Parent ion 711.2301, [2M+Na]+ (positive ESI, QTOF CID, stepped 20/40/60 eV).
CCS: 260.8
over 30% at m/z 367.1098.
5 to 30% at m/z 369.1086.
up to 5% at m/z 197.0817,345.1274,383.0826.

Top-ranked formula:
C18H20N2O3S
